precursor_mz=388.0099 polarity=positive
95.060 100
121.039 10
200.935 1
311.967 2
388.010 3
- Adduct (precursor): [M+H]+
- Exact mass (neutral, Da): 387.0019
- Elemental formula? C17H11BrFN3O2
- Write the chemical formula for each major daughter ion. 121.039 C6H5N2O+, 95.060 C5H7N2+
- Output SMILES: O=C(Nc1cccnc1)c1cc(C(=O)c2c(F)cccc2Br)c[nH]1
- Assigned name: ERK5-IN-2
- Instrument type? Orbitrap ID-X
- Collision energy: NCE 30
